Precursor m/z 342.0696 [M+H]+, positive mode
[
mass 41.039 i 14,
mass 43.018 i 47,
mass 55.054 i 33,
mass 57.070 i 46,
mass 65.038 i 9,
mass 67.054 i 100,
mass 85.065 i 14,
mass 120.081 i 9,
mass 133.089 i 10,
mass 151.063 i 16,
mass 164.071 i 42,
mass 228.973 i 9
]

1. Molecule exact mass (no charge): 341.0627
2. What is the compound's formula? C15H20BrNO3
3. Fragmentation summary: 85.065 C5H9O+, 67.054 C5H7+, 57.070 C4H9+, 55.054 C4H7+, 43.018 C2H3O+
4. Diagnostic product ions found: 57.070 = butyl cation
5. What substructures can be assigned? carboxylic acid, aniline nitrogen, benzene ring, aryl bromide
6. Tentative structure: CCN(c1cc(Br)cc(C(=O)O)c1C)C1CCOCC1
7. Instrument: Orbitrap ID-X
8. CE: NCE 60%
